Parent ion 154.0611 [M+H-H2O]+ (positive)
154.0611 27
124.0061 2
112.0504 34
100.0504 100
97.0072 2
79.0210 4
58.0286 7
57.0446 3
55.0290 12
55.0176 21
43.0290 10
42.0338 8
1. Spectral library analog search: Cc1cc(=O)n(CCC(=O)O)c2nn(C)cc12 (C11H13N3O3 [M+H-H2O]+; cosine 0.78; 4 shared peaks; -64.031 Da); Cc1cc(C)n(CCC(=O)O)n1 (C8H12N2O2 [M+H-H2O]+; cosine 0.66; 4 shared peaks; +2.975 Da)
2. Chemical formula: C6H9N3O3
3. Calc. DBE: 4
4. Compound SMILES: Cn1cnn(CCC(=O)O)c1=O
5. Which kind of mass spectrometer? Orbitrap ID-X, MSn scans merged into one pseudo-MS2
6. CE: merged NCE 15/20/40/60
